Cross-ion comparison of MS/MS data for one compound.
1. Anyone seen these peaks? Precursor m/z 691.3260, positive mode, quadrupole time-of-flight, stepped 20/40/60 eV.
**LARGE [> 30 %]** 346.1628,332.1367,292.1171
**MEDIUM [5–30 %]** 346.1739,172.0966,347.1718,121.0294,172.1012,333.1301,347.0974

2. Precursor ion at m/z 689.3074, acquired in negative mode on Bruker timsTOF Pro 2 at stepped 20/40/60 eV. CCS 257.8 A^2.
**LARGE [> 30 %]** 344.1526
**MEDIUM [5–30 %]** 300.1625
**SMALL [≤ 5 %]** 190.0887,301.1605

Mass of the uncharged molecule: 345.1594 from 691.3260 as [2M+H]+; 345.1573 from 689.3074 as [2M-H]-.
{"formula": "C19H23NO5", "fragments": "from the [2M-H]- precursor, 344.1526 C19H22NO5-; 300.1625 C18H22NO3-", "smiles": "C12(C(=O)O)CCOCC1CN(C(=O)c1ccccc1OCC1CC1)C2"}
